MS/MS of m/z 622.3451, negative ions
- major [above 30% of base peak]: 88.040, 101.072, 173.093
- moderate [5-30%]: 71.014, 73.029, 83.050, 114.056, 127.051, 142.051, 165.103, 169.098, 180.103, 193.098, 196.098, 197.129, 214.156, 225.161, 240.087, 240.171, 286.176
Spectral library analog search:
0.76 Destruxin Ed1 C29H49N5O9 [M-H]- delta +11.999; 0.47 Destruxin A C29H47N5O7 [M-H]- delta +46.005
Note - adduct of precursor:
[M-H]-
exact_mass_neutral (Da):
623.3530
Based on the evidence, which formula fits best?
C30H49N5O9
Deduce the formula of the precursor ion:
C30H48N5O9-
What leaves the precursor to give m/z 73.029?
C27H43N5O7
Can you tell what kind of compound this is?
Depsipeptides
Assigned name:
Destruxin D
What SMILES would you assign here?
N1(C)C(=O)C(C(C)CC)NC(=O)C2CCCN2C(=O)C(CC(C)C(=O)O)OC(=O)CCNC(=O)C(C)N(C)C(=O)C1C(C)C
Which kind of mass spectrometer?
Orbitrap ID-X
Which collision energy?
NCE 45
